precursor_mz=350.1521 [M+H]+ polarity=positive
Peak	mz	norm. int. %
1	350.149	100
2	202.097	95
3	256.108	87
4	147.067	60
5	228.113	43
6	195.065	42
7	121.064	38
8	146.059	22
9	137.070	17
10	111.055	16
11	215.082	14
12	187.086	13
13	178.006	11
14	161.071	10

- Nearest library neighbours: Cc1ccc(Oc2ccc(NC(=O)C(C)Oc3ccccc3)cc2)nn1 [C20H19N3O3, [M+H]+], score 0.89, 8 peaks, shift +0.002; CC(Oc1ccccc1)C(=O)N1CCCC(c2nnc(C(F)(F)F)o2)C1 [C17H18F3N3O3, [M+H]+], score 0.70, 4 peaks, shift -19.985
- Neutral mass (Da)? 349.1460
- Proposed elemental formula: C17H23N3O3S
- Major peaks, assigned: 137.070 C7H9N2O+; 111.055 C5H7N2O+
- Precursor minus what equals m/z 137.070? C10H15NO2S
- Give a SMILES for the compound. CC(C)(C)c1ccc(S(=O)(=O)Nc2cnn(C3CCOC3)c2)cc1
- MS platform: Orbitrap ID-X
- CE: NCE 30
